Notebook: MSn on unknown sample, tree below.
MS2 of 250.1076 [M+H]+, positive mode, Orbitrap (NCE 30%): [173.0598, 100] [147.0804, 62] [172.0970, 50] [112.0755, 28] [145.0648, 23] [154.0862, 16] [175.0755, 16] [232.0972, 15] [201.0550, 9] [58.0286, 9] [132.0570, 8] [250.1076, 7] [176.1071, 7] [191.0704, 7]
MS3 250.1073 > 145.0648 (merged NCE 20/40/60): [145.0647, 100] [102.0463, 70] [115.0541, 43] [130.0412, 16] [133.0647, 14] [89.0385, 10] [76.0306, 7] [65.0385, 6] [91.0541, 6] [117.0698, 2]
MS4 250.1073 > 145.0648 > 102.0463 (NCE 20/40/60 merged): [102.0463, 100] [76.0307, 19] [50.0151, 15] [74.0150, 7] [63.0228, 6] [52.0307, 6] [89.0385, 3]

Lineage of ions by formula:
C13H16NO4+ -(C3H7NO3)-> C10H9O+ -(C2H3O)-> C8H6+
What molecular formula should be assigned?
C13H15NO4
Which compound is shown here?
2-(3-methoxyphenyl)-1-methyl-5-oxopyrrolidine-3-carboxylic acid
Any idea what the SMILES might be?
COc1cccc(C2C(C(=O)O)CC(=O)N2C)c1
